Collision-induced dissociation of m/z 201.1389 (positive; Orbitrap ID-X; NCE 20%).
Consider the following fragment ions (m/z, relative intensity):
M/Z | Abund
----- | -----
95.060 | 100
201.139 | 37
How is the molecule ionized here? [M+H]+
Suggest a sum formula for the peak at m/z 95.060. C5H7N2+
Which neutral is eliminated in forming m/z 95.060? C8H10
Provide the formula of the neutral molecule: C13H16N2
Note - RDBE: 7
Enter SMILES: Cc1cccc(C(C)c2cnc[nH]2)c1C
